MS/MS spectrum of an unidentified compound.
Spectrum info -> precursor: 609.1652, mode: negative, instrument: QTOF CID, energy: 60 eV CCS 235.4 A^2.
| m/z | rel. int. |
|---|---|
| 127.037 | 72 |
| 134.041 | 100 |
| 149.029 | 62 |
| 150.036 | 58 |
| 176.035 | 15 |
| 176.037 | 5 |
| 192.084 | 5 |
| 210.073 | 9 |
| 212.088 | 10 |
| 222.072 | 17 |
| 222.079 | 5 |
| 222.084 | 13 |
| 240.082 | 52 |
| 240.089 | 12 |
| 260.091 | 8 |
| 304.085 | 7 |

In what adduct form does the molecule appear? [2M-H]-. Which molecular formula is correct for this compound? C16H13F2NO3. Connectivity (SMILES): O=C(Cc1ccc(F)cc1F)NCc1cccc(C(=O)O)c1.
